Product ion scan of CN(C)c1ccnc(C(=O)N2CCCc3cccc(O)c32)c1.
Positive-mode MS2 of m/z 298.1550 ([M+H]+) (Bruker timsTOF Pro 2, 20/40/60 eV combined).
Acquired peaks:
79.043 8
80.050 4
92.050 3
93.056 5
94.066 6
106.053 11
121.077 59
167.083 3
252.114 5
264.114 9
280.145 100
298.156 50
Collision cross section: 165.2
